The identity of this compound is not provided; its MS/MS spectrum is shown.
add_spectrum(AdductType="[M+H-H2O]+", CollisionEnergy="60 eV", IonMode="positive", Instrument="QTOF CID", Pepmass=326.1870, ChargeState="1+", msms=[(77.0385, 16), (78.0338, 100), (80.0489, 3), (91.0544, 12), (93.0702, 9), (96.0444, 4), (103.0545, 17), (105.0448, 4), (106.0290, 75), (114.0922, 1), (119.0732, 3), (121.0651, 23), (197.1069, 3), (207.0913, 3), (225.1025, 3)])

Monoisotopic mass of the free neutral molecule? 343.1896. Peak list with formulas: 121.0651 C8H9O+, 106.0290 C6H4NO+, 91.0544 C7H7+, 78.0338 C5H4N+, 77.0385 C6H5+. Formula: C19H25N3O3. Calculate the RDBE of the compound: 9. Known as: rac-(1R,6S,7S)-3-[1-(5-methylpyridin-2-yl)piperidine-4-carbonyl]-3-azabicyclo[4.1.0]heptane-7-carboxylic acid. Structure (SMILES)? Cc1ccc(N2CCC(C(=O)N3CCC4C(C3)C4C(=O)O)CC2)nc1.
